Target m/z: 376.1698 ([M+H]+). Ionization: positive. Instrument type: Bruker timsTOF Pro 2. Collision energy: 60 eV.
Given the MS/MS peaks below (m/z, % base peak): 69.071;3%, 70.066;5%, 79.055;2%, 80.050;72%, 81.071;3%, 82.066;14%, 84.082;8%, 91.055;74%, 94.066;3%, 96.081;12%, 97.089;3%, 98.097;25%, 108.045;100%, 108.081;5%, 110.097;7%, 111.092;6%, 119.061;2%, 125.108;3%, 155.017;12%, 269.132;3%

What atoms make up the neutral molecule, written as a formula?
C19H25N3O3S
Anyone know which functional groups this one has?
phenol, tertiary amine, sulfonamide, benzene ring, pyridine, piperidine
Canonical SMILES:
Cc1ccc(S(=O)(=O)NCC2CCCN(Cc3ncccc3O)C2)cc1
